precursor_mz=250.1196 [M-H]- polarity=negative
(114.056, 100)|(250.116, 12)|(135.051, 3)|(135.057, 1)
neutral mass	251.1270
formula	C12H17N3O3
fragments	114.056 C5H8NO2-
rdbe	6
smiles	OC(=O)C1CCCN1C(=O)CCc1ccn(C)n1
instrument	Bruker timsTOF Pro 2
collision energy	20 eV
ccs	176.2
